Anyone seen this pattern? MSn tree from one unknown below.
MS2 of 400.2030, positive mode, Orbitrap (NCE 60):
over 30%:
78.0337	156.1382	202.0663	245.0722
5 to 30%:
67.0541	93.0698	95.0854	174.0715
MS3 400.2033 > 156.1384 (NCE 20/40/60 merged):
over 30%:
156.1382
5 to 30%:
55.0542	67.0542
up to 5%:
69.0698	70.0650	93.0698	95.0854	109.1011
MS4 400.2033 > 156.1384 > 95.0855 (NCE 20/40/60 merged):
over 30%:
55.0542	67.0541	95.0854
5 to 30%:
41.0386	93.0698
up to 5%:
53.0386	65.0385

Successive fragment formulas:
C22H27FN3O3+ -(C13H9FN2O2)-> C9H18NO+ -(C2H7NO)-> C7H11+
{"adduct": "[M+H]+", "formula": "C22H26FN3O3", "smiles": "O=C(NCc1ccc(Oc2cccnc2)c(F)c1)N1CCC(C2CCOCC2)C1"}
